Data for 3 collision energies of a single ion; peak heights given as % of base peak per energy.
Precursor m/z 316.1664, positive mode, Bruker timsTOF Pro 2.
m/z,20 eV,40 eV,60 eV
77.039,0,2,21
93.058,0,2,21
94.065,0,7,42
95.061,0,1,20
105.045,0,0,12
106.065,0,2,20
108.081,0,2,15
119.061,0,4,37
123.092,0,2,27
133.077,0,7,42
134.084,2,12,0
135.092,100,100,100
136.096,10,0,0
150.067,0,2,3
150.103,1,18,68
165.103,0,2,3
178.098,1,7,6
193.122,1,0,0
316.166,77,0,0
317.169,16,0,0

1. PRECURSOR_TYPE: [M+H]+
2. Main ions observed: 150.103 C8H12N3+; 135.092 C8H11N2+; 134.084 C8H10N2+; 133.077 C8H9N2+; 123.092 C7H11N2+; 119.061 C7H7N2+; 108.081 C7H10N+; 106.065 C7H8N+
3. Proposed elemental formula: C17H21N3O3
4. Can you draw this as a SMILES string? c1cc(OCC(=O)NC2CCCc3c2cnn3C)ccc1OC
5. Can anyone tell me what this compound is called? 2-(4-methoxyphenoxy)-N-(1-methyl-4,5,6,7-tetrahydro-1H-indazol-4-yl)acetamide
